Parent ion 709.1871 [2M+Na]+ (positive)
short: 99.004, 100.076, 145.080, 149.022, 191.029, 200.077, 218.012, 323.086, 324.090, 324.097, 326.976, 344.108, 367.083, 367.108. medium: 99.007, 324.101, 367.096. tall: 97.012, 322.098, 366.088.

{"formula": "C17H17N3O3S", "smiles": "Cc1ccccc1-c1noc(=O)n1CC(=O)N(C)Cc1cccs1", "name": "N-methyl-2-[3-(2-methylphenyl)-5-oxo-4,5-dihydro-1,2,4-oxadiazol-4-yl]-N-[(thiophen-2-yl)methyl]acetamide", "instrument": "Bruker timsTOF Pro 2", "collision_energy": "60 eV", "ccs": "258.6"}
